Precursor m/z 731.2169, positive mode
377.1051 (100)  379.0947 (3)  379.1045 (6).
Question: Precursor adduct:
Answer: [2M+Na]+
Question: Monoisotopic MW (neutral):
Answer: 354.1150
Question: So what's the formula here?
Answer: C18H18N4O2S
Question: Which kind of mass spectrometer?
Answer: Bruker timsTOF Pro 2
Question: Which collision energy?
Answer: 40 eV
Question: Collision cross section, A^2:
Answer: 274.6
